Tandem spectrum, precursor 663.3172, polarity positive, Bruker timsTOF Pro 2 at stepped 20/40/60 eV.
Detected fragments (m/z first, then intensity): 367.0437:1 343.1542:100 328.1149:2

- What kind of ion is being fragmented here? [2M+Na]+
- Formula: C19H20N4O
- What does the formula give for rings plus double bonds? 12
